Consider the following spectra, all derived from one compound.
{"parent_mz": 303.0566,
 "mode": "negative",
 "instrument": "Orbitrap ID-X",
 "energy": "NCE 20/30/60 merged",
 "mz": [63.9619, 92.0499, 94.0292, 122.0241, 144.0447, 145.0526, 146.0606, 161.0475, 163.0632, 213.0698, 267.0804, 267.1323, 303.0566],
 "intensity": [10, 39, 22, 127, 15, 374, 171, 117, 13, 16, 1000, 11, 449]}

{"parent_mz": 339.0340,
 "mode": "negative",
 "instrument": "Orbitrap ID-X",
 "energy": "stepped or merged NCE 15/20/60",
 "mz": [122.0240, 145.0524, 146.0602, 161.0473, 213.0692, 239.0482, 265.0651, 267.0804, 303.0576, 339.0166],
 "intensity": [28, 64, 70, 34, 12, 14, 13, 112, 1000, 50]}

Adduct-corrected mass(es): 304.0639 from 303.0566 as [M-H]-; 304.0646 from 339.0340 as [M+Cl]-.
Determine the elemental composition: C12H17ClN2O3S
Exercise: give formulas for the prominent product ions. from the [M-H]- precursor, 267.0804 C12H15N2O3S-; 146.0606 C9H8NO-; 92.0499 C6H6N-
Connectivity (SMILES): CC(C)NS(=O)(=O)c1ccc(NC(=O)C(C)Cl)cc1
